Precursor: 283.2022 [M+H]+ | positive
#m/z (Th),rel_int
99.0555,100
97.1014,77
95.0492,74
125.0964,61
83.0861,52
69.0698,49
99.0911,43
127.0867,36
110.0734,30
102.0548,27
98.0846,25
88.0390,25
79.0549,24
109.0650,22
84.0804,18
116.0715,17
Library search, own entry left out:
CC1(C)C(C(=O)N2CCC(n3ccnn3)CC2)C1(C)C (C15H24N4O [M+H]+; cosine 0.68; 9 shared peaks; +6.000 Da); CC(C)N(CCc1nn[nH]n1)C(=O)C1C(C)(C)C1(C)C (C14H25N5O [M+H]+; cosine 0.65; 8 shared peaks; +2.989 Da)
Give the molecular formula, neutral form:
C15H26N2O3
Identify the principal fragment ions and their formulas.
99.0555 C4H7N2O+; 97.1014 C7H13+; 95.0492 C6H7O+
Please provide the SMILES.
C1CN(C(=O)OC)CCCN1C(=O)C1C(C)(C)C1(C)C
Instrument:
Bruker timsTOF Pro 2
Collision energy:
60 eV
CCS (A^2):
162.2
